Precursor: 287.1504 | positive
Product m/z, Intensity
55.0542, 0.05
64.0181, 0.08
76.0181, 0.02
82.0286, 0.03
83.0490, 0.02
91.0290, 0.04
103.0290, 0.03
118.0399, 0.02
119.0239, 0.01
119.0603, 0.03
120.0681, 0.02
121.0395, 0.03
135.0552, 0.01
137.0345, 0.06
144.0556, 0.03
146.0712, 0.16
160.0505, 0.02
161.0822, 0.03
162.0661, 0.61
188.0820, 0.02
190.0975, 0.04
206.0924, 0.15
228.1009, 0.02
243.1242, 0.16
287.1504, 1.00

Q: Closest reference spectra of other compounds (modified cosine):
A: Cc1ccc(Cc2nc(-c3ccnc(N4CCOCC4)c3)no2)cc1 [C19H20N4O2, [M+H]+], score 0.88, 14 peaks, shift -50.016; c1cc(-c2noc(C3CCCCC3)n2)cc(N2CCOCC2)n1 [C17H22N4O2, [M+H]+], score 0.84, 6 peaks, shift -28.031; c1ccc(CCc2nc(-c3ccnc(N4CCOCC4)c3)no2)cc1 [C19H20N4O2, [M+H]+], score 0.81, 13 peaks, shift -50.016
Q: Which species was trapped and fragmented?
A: [M+H]+
Q: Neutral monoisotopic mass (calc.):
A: 286.1430
Q: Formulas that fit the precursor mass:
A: C7H20ClFN8O (-0.5 ppm), C15H18N4O2 (+0.5 ppm), C12H22ClF3N2 (+2.7 ppm); 10 CHNOPSFCl formulas within 5 ppm
Q: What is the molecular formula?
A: C15H18N4O2
Q: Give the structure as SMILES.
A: C1COCCN1c1cc(-c2noc(C3(C)CC3)n2)ccn1
Q: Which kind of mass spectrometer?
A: Orbitrap ID-X, MSn scans merged into one pseudo-MS2
Q: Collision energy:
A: stepped or merged NCE 20/40/45/60
